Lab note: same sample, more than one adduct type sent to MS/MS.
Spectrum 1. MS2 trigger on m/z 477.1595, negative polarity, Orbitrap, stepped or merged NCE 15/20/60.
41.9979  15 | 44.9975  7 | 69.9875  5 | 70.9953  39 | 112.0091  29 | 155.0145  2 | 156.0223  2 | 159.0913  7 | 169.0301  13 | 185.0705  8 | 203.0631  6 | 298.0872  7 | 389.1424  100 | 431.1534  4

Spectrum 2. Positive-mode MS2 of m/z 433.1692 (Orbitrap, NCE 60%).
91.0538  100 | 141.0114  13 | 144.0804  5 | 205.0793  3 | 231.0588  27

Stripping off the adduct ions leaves 432.1613 from 477.1595 as [M+HCOO]-; 432.1619 from 433.1692 as [M+H]+.
1. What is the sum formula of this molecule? C24H24N4O2S
2. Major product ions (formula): from the [M+H]+ precursor, 231.0588 C12H11N2OS+; 205.0793 C11H13N2S+; 144.0804 C10H10N+; 141.0114 C5H5N2OS+; 91.0538 C7H7+
3. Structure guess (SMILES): CC(=O)N(Cc1ccccc1)c1nc(C)c(C(=O)NCCc2c[nH]c3ccccc23)s1
